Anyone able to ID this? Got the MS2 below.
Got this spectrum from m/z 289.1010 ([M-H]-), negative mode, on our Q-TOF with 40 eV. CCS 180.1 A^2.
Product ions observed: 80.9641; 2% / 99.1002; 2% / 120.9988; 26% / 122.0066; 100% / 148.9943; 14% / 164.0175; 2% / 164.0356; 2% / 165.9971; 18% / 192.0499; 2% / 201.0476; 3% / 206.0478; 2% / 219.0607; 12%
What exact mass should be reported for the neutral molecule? 290.1089. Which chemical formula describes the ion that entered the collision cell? C15H17N2O2S-. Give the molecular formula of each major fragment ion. 148.9943 C7H3NOS-; 122.0066 C6H4NS-; 120.9988 C6H3NS-. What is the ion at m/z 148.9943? C7H3NOS-. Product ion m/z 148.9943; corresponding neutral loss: C8H14NO. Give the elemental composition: C15H18N2O2S. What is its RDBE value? 8. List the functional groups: amide, morpholine, thiophene. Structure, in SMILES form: c1(C(=O)N2CC(C)OC3(CCC3)C2)cc2sccc2[nH]1. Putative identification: 6-methyl-8-{4H-thieno[3,2-b]pyrrole-5-carbonyl}-5-oxa-8-azaspiro[3.5]nonane.
